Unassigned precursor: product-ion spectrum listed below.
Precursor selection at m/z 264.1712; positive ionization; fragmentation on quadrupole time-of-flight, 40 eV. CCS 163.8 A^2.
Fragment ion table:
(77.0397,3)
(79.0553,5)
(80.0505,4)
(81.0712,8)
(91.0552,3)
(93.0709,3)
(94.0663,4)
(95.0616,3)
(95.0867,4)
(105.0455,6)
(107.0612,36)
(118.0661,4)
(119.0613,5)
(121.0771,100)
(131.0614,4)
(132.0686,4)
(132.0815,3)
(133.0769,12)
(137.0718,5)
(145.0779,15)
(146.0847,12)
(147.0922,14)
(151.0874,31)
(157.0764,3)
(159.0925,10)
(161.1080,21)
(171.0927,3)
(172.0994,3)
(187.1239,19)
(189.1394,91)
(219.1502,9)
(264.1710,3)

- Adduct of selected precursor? [M+H]+
- Annotate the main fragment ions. 189.1394 C12H17N2+; 121.0771 C7H9N2+; 107.0612 C6H7N2+
- Interpret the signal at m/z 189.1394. C12H17N2+
- Write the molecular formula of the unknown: C14H21N3O2
- Which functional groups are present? amide, methoxy, aniline nitrogen, pyridine
- What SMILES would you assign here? COCC1CCCN(c2ccnc(C(N)=O)c2)CC1
- Assigned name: 4-[4-(methoxymethyl)azepan-1-yl]pyridine-2-carboxamide
